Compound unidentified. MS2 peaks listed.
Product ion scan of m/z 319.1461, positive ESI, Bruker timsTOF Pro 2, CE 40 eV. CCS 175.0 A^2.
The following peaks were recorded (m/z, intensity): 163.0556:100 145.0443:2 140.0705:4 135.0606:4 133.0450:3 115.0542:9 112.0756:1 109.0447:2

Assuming [M+H]+, what neutral mass results? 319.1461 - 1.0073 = 318.1388 Da.
Mass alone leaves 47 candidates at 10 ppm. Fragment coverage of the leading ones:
C10H19FN8OS +0.5 ppm, 98%
C17H19FN2O3 +2.7 ppm, 100%
C11H20FN6O2P +5.9 ppm, 98%
C10H16F2N8O2 +7.5 ppm, 98%
Of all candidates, C17H19FN2O3 explains the product ions best (+2.7 ppm, RDBE 9).
Fragments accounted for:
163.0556 C10H8FO+, loss of C7H12N2O2
140.0705 C7H10NO2+, loss of C10H10FNO
135.0606 C9H8F+, loss of C8H12N2O3
133.0450 C9H6F+, loss of C8H14N2O3
115.0542 C9H7+, loss of C8H13FN2O3
Compound: N-[(5-fluoro-3-methyl-1-benzofuran-2-yl)methyl]-1-methyl-2-oxopiperidine-4-carboxamide. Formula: C17H19FN2O3. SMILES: c1c(F)ccc2oc(CNC(=O)C3CCN(C)C(=O)C3)c(C)c12.
